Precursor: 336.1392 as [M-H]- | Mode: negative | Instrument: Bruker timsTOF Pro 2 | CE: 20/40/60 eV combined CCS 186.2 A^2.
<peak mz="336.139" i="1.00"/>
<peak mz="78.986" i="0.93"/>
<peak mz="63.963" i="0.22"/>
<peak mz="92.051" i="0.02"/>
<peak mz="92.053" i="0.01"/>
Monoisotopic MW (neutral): 337.1460. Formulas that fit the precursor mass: C16H23N3O3S (+1.4 ppm), C14H25F2N3S2 (+2.0 ppm), C19H19F4N (+3.3 ppm), C12H23N3O8 (-6.0 ppm), C10H23ClF3N5O2 (-8.2 ppm); 46 CHNOPSFCl formulas within 10 ppm. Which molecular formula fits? C16H23N3O3S. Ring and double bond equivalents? 7. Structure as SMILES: c1ncccc1CC1CCN(C(=O)NC2CCS(=O)(=O)C2)CC1. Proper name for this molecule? N-(1,1-dioxo-1lambda6-thiolan-3-yl)-4-[(pyridin-3-yl)methyl]piperidine-1-carboxamide.
